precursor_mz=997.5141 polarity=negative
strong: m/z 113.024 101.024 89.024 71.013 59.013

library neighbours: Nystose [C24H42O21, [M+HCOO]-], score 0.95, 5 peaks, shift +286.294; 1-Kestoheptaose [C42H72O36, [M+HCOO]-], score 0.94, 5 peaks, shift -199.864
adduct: [M+Cl]-
neutral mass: 962.5450
formula: C48H82O19
fragments: 101.024 C4H5O3-, 71.013 C3H3O2-, 59.013 C2H3O2-
diagnostic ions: 59.013 = acetate or sugar cross-ring ion
class: Steroids and steroid derivatives
smiles: CC(CCC(OC1OC(COC2OC(CO)C(O)C(O)C2O)C(O)C(O)C1OC1OC(CO)C(O)C(O)C1O)C(C)(C)O)C1CCC2(C)C3CC=C4C(CCC(O)C4(C)C)C3(C)C(O)CC12C
name: Mogroside III A1
instrument: Orbitrap ID-X
collision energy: merged NCE 20/30/60
